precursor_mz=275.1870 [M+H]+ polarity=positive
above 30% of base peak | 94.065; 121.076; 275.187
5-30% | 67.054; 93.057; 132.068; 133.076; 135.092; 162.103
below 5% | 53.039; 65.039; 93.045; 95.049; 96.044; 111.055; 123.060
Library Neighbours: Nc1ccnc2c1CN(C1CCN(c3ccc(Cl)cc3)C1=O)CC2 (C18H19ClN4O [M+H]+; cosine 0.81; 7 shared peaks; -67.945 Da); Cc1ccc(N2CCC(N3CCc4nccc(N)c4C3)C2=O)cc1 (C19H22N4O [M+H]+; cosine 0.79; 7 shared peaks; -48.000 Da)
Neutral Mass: 274.1794
Formula: C15H22N4O
Fragments: 162.103 C9H12N3+; 133.076 C8H9N2+; 132.068 C8H8N2+; 121.076 C7H9N2+; 94.065 C6H8N+
Smiles: Nc1ccnc2c1CN(CC(=O)NCC1CCC1)CC2
Name: 2-(4-amino-5,6,7,8-tetrahydro-1,6-naphthyridin-6-yl)-N-(cyclobutylmethyl)acetamide
Instrument: Orbitrap ID-X, MSn scans merged into one pseudo-MS2
Collision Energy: merged NCE 20/40/45/60
